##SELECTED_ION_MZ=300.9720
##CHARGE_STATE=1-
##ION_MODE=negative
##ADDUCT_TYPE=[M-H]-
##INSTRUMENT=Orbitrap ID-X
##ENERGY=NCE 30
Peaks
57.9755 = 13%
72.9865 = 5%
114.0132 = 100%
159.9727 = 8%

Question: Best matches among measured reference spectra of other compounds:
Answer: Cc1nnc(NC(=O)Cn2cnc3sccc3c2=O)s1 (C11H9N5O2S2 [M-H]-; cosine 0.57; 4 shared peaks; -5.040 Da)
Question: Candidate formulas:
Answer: C10H8Cl2N4OS (-1.0 ppm), C13H9ClF2S2 (-3.1 ppm), C14H7O4PS (-3.3 ppm); 35 CHNOPSFCl formulas within 5 ppm
Question: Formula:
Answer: C10H8Cl2N4OS
Question: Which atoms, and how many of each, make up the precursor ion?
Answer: C10H7Cl2N4OS-
Question: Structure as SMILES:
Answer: Cc1nnc(NC(=O)Nc2ccc(Cl)c(Cl)c2)s1
